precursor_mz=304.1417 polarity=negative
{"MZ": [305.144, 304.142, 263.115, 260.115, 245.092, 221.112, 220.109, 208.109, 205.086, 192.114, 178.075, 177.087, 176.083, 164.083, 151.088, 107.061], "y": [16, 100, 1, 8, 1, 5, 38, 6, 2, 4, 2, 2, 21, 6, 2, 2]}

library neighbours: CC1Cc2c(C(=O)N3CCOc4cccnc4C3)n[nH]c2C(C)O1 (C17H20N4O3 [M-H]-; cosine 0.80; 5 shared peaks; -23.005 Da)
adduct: [M-H]-
formula: C14H19N5O3
groups: amide; pyrazole
smiles: n1c(C)noc1CN(C)C(=O)c1n[nH]c2c1CC(C)OC2C
instrument: Bruker timsTOF Pro 2
collision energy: 20 eV
ccs: 257.0
